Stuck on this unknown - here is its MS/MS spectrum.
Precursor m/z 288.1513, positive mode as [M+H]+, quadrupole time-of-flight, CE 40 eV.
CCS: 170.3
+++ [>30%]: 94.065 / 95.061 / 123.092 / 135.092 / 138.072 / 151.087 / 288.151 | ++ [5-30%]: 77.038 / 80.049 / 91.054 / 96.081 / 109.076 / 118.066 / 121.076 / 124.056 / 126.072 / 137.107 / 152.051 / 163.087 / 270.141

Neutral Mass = 287.1434
Precursor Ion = C16H19FN3O+
Fragments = 151.087 C8H11N2O+; 138.072 C8H9FN+; 135.092 C8H11N2+; 123.092 C7H11N2+; 95.061 C5H7N2+
Diagnostic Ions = 77.038 = phenyl
Formula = C16H18FN3O
Rdbe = 9
Groups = amide; benzene ring; imidazole; aryl fluoride
Smiles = Cc1ccc(F)c(NC(=O)C2CCc3cnc(C)n3C2)c1
Name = N-(2-fluoro-5-methylphenyl)-3-methyl-5H,6H,7H,8H-imidazo[1,5-a]pyridine-6-carboxamide
